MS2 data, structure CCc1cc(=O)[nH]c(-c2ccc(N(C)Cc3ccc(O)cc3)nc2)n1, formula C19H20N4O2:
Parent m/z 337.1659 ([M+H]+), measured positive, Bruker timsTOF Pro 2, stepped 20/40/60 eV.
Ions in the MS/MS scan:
up to 5% | 79.054 [C6H7+],98.061,187.098 [C10H11N4+],204.113,214.099 [C12H12N3O+],215.093 [C11H11N4O+],216.101
5 to 30% | 77.038 [C6H5+],134.072,243.124 [C13H15N4O+]
over 30% | 107.049 [C7H7O+],231.125 [C12H15N4O+],337.167 [C19H21N4O2+]
Ion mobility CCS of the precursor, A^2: 186.3
